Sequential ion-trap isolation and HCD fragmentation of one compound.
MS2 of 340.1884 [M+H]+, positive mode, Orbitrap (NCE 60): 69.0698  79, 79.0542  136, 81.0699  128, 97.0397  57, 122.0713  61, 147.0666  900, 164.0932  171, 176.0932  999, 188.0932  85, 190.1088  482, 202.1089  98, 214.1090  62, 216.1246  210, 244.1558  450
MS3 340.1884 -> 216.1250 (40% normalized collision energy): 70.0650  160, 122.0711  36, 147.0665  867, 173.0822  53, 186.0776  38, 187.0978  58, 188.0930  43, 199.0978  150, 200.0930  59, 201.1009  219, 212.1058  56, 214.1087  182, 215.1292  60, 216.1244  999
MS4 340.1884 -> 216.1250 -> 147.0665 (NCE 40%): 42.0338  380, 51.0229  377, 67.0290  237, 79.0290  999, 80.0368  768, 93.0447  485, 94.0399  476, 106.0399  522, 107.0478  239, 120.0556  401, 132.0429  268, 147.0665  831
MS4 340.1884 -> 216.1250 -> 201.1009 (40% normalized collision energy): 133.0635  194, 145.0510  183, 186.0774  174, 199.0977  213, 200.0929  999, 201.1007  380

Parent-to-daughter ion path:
C17H22N7O+ -(C6H8N2O)-> C11H14N5+ -(C4H7N)-> C7H7N4+
C17H22N7O+ -(C6H8N2O)-> C11H14N5+ -(CH3)-> C10H11N5+
Q: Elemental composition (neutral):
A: C17H21N7O
Q: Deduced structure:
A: Cc1nc(N2CCC(Cn3cnccc3=O)CC2)c2cnn(C)c2n1
